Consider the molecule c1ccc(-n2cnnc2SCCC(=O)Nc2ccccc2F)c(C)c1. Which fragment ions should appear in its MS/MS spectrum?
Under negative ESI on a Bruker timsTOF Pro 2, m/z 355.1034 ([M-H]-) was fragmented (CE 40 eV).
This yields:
131.062 0.149, 158.073 1.000 (C9H8N3-), 190.045 0.700 (C9H8N3S-)
